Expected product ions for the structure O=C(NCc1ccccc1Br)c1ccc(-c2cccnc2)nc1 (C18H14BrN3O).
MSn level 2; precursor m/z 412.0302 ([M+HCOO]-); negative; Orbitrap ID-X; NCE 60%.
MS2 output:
mass/charge | INTENSITY | assignment
----- | ----- | -----
44.998 | 11 | 
78.918 | 100 | Br-
155.061 | 12 | 
